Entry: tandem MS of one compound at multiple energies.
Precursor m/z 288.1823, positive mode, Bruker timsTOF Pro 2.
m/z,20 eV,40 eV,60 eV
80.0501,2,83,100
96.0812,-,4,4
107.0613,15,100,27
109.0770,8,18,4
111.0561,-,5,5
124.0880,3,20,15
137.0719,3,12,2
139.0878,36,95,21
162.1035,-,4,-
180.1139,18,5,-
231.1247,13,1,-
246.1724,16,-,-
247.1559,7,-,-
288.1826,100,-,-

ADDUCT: [M+H]+
FRAGMENTS: 246.1724 C13H20N5+; 231.1247 C12H15N4O+; 180.1139 C9H14N3O+; 139.0878 C7H11N2O+; 137.0719 C7H9N2O+; 124.0880 C6H10N3+; 109.0770 C6H9N2+; 107.0613 C6H7N2+
FORMULA: C15H21N5O
SMILES: c1nc(C)ncc1CN1CCCC(c2nnc(C)o2)C1C
NAME: 2-methyl-5-{[(2S,3S)-2-methyl-3-(5-methyl-1,3,4-oxadiazol-2-yl)piperidin-1-yl]methyl}pyrimidine
